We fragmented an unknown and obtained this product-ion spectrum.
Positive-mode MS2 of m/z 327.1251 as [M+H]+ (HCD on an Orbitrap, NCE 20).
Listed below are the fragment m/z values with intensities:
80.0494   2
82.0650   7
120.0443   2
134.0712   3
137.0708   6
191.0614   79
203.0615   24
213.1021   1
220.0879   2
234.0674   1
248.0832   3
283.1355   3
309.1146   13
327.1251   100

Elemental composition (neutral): C17H15FN4O2. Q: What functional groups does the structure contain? amide, pyridine, pyrimidine, aryl fluoride. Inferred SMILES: O=C(Cn1cccc1)N1CCc2nc3ccc(F)cn3c(=O)c2C1.
